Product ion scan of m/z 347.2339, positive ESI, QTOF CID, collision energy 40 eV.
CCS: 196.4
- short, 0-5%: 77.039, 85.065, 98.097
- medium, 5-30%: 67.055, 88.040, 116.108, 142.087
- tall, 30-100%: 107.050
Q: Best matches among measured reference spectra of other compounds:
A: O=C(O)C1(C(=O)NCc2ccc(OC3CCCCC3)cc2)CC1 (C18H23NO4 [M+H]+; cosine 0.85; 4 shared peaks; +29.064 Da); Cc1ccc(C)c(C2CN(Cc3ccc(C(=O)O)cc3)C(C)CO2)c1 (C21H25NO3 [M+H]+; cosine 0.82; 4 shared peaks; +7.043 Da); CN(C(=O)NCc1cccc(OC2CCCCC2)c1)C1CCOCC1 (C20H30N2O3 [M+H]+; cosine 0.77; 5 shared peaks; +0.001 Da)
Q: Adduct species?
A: [M+H]+
Q: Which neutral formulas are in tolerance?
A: C20H30N2O3 (+2.8 ppm), C10H28F2N8O3 (+4.0 ppm), C18H27FN6 (-4.3 ppm), C15H28F2N6O (-7.6 ppm), C18H29F3N2O (+9.9 ppm); 20 CHNOPSFCl formulas within 10 ppm
Q: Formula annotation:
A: C20H30N2O3
Q: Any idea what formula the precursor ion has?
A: C20H31N2O3+
Q: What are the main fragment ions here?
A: 142.087 C7H12NO2+, 107.050 C7H7O+, 67.055 C5H7+
Q: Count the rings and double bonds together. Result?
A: 7
Q: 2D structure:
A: CN(CC1CC(O)C1)C(=O)NCc1ccc(OC2CCCCC2)cc1
